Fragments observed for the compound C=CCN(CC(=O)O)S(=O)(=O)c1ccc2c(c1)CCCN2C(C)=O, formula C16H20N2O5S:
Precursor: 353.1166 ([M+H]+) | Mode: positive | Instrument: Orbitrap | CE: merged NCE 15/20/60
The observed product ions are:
peaks <- data.frame(mz_values = c(70.065, 105.070, 117.057, 132.081, 146.060, 148.075, 150.091, 166.102, 174.091, 190.086, 238.053, 256.064, 353.116),
  intensity_values = c(96.5, 16.5, 18.6, 71.1, 9.8, 82.5, 7.2, 6.0, 89.7, 16.0, 100.0, 11.3, 11.2))
